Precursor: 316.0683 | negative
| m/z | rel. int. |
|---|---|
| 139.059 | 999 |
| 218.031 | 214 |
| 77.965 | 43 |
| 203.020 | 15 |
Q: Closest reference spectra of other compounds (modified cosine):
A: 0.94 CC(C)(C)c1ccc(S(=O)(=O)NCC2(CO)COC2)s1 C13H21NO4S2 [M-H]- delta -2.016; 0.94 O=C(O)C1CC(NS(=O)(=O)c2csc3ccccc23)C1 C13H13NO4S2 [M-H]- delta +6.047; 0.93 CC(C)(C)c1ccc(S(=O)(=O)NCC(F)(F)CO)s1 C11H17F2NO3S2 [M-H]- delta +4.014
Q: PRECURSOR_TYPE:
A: [M-H]-
Q: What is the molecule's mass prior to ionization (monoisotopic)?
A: 317.0756
Q: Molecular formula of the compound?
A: C13H19NO4S2
Q: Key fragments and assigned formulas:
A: 218.031 C8H12NO2S2-, 139.059 C8H11S-, 77.965 NO2S-
Q: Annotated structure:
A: C=CCC(NS(=O)(=O)c1ccc(C(C)(C)C)s1)C(=O)O
Q: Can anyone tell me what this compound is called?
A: 2-(5-tert-butylthiophene-2-sulfonamido)pent-4-enoic acid
Q: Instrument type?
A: Bruker timsTOF Pro 2
Q: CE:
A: 40 eV
Q: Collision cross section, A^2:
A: 185.7
